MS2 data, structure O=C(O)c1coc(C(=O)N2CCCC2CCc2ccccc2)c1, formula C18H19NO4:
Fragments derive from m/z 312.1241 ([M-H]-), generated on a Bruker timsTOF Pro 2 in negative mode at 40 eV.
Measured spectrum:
91.055 4 C7H7-
117.034 14
157.066 4 C11H9O-
164.073 4 C9H10NO2-
170.099 11 C12H12N-
194.097 6 C14H12N-
200.108 11 C13H14NO-
212.105 4
228.100 100
268.139 5
Collision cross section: 201.6
